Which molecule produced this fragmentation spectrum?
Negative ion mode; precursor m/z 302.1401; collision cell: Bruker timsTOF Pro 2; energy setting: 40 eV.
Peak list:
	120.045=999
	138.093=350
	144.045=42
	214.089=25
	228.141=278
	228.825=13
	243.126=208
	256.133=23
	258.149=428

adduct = [M-H]-
formula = C17H21NO4
smiles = C1(C(=O)NCc2ccc(C(=O)O)c(OC)c2)CC2CCC1C2
name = 4-[({bicyclo[2.2.1]heptan-2-yl}formamido)methyl]-2-methoxybenzoic acid
